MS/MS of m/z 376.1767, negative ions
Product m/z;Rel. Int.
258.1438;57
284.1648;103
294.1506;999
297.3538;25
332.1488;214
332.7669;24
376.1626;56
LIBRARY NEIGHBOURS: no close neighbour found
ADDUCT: [M+HCOO]-
FORMULA: C19H25NO4
PRECURSOR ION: C20H26NO6-
GROUPS: amide; alcohol; benzene ring; piperidine
SMILES: O=C(C1=CC(O)C(O)C(O)C1)N1CCCCC1Cc1ccccc1
NAME: (1R,2S,3R)-5-(2-benzylpiperidine-1-carbonyl)cyclohex-4-ene-1,2,3-triol
INSTRUMENT: Bruker timsTOF Pro 2
COLLISION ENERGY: 20 eV
CCS: 186.1
